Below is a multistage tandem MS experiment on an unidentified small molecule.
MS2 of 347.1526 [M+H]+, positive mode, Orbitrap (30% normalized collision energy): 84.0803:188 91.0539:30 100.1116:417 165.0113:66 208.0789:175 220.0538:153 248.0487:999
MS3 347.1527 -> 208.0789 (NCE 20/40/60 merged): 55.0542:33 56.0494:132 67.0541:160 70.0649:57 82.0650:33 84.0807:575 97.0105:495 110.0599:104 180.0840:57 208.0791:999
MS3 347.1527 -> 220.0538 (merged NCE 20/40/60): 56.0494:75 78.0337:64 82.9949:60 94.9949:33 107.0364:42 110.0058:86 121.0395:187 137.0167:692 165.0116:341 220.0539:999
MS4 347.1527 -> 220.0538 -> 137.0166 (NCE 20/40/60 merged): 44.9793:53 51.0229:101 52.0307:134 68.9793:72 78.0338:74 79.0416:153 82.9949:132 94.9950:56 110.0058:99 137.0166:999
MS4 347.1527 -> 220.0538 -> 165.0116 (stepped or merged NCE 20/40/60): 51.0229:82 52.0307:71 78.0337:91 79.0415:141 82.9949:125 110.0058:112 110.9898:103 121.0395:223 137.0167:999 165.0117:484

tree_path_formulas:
C17H23N4O2S+ -(C7H13NO)-> C10H10N3OS+ -(C4H5NO)-> C6H5N2S+
C17H23N4O2S+ -(C7H13NO)-> C10H10N3OS+ -(C3H5N)-> C7H5N2OS+
Q: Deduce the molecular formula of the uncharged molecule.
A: C17H22N4O2S
Q: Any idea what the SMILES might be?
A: CCc1nc2sc(C(c3ccco3)N3CCCC(C)C3)c(O)n2n1
